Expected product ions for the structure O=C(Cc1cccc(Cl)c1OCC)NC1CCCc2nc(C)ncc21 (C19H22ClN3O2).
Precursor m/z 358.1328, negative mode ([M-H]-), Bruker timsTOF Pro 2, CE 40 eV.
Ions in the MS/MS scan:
Peak m/z: 107.0610; 140.0030; 166.9907; 173.0472; 184.0167; 264.0930
Abund: 0.07; 1.00; 0.05; 0.19; 0.05; 0.04
CCS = 198.5
